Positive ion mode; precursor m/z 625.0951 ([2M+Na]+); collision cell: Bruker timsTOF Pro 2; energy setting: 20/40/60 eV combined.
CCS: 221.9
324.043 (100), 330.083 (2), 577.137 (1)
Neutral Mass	301.0521
Formula	C14H11N3O3S
Precursor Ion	C28H22N6NaO6S2+
